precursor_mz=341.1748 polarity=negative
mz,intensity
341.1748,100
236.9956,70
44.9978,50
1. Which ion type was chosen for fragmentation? [M+Cl]-
2. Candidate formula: C16H26N4O2
3. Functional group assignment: amide, alcohol, piperidine
4. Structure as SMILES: CC1CCCC(C(=O)N2CCCC(O)(Cn3ccnn3)C2)C1
5. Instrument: Orbitrap ID-X
6. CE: NCE 20
